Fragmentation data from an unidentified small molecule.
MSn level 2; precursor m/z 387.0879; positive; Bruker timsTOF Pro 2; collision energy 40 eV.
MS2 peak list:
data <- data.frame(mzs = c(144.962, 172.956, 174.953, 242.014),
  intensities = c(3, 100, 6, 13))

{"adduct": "[M+H]+", "formula": "C17H20Cl2N2O4", "smiles": "CC(CCC(=O)O)NC(=O)C1CCCN1C(=O)c1cc(Cl)cc(Cl)c1"}
